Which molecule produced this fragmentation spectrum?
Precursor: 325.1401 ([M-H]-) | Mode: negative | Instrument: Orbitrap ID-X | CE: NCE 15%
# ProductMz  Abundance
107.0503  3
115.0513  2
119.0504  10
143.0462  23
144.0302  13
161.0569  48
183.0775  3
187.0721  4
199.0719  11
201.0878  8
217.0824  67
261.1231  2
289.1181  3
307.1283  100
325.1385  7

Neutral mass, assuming [M-H]-: 325.1401 + 1.0073 = 326.1474 Da.
Q: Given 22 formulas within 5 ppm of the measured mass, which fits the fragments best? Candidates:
C13H24F2N2O3S -0.6 ppm, 97%
C15H22N2O6 -1.3 ppm, 99%
C10H23ClN6O4 +1.4 ppm, 90%
C9H23N6O5P +1.9 ppm, 97%
C14H28FO3PS -2.2 ppm, 76%
Equal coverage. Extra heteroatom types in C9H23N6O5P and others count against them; C15H22N2O6 stands (-1.3 ppm, RDBE 6).
What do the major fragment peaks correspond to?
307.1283 C15H19N2O5-, loss of water (H2O)
217.0824 C8H13N2O5-, loss of C7H8O
161.0569 C5H9N2O4-, loss of C10H12O2
144.0302 C5H6NO4-, loss of C10H15NO2
143.0462 C5H7N2O3-, loss of C10H14O3
Product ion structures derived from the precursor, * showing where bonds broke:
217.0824 *C(O)C(C)NC(=O)C(N)CC(O)C(=O)O
161.0569 *NC(=O)C(N)CC(O)C(=O)O
144.0302 *C(=O)C(N)CC(O)C(=O)O
What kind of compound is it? Organic acids and derivatives > Carboxylic acids and derivatives > Amino acids, peptides, and analogues
Everything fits CC(NC(=O)C(N)CC(O)C(=O)O)C(O)C12CC1CC=CC2=O, a C15H22N2O6 molecule.
